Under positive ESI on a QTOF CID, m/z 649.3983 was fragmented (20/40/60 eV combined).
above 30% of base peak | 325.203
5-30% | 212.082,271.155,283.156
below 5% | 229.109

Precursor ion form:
[2M+H]+
Which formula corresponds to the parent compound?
C19H24N4O
Can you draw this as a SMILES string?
CC(C)N(C(=O)c1ccc(-c2nc(C3CC3)n[nH]2)cc1)C1CCC1
